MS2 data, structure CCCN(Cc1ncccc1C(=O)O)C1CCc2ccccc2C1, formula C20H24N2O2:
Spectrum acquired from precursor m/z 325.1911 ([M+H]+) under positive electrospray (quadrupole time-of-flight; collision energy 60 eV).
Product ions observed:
high [>30%] | 91.055 [C7H7+] 131.086 [C10H11+]
mid [5-30%] | 80.050 [C5H6N+] 108.045 [C6H6NO+] 115.055 [C9H7+] 116.062 [C9H8+] 124.040 [C6H6NO2+] 129.070 [C10H9+] 136.040 [C7H6NO2+]
low [<5%] | 78.034 [C5H4N+] 103.054 [C8H7+] 128.062 [C10H8+] 135.056 [C7H7N2O+]
